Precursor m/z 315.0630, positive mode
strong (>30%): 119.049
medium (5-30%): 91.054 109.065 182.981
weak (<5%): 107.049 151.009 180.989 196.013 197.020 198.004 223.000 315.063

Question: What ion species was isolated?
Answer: [M+H]+
Question: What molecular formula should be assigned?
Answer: C16H14N2OS2
Question: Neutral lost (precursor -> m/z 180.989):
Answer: C9H10O
Question: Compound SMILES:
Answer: c1(NC(=O)c2ccccc2C)ccc2nc(SC)sc2c1
Question: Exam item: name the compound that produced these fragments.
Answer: 2-methyl-N-[2-(methylsulfanyl)-1,3-benzothiazol-6-yl]benzamide
Question: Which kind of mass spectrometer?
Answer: Orbitrap ID-X
Question: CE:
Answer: NCE 60%
